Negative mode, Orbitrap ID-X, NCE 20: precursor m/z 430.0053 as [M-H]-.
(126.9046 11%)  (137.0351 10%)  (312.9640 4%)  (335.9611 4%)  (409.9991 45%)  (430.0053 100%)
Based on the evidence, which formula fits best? C15H15FIN3O3. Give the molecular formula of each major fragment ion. 409.9991 C15H13IN3O3-, 335.9611 C12H7IN3O-, 312.9640 C11H7FIN2-, 126.9046 I-. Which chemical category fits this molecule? Pyridines and derivatives / Pyridinecarboxylic acids and derivatives. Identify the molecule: Pimasertib. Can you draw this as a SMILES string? O=C(NCC(O)CO)c1ccncc1Nc1ccc(I)cc1F.
